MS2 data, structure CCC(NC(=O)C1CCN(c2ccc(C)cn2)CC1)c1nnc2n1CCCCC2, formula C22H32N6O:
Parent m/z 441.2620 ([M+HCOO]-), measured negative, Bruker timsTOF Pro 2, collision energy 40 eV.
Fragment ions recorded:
> 107.062=6.3 = C6H7N2-
> 136.088=13.8 = C7H10N3-
> 150.091=2.8 = C9H12NO-
> 201.104=3.0 = C12H13N2O-
> 218.130=3.3 = C12H16N3O-
> 258.162=8.8 = C15H20N3O-
> 287.189=11.1 = C16H23N4O-
> 395.258=100.0 = C22H31N6O-
